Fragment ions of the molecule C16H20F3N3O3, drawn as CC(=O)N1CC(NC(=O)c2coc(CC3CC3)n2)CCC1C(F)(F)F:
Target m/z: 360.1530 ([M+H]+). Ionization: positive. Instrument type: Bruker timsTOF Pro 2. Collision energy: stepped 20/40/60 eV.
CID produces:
MAJOR (30-100%): m/z 152.069 [C6H9F3N+]; 318.143 [C14H19F3N3O2+]; 360.154 [C16H21F3N3O3+]
MODERATE (5-30%): m/z 98.022 [C2H3F3N+]; 132.063 [C6H8F2N+]; 150.056; 167.083
MINOR (0-5%): m/z 85.045; 105.052 [C5H7F2+]; 110.022 [C3H3F3N+]; 115.036; 122.061; 124.038 [C6H6NO2+]; 194.079 [C8H11F3NO+]; 301.117 [C14H16F3N2O2+]
Ion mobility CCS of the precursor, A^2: 180.9
